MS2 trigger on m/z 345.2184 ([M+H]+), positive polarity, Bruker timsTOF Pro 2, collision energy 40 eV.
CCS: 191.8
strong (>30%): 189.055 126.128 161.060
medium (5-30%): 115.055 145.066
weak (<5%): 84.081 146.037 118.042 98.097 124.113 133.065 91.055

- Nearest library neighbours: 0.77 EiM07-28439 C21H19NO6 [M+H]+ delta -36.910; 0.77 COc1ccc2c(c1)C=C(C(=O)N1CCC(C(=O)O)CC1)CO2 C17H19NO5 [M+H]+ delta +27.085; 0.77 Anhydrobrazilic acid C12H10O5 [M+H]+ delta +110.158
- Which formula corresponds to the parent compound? C20H28N2O3
- Note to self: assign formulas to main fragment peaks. 189.055 C11H9O3+; 161.060 C10H9O2+; 126.128 C8H16N+
- Functional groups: amide, methoxy, tertiary amine, benzene ring, piperidine
- Tentative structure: CCCN1CCC(N(C)C(=O)C2=Cc3cccc(OC)c3OC2)CC1
